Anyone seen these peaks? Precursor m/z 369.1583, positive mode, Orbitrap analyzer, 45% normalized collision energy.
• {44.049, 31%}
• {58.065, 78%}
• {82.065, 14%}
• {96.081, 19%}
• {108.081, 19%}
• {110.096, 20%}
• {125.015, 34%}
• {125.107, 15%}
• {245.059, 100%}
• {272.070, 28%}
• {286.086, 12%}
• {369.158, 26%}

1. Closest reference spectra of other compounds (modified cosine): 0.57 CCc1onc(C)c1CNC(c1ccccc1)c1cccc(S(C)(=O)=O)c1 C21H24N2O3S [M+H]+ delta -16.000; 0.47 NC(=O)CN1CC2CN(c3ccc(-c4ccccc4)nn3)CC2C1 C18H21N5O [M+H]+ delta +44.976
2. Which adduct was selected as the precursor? [M+H]+
3. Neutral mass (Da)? 368.1516
4. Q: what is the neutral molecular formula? C19H21ClN6
5. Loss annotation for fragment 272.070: C6H11N
6. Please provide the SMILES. CN1CC2CN(c3ncnc4c3cnn4Cc3cccc(Cl)c3)CC2C1
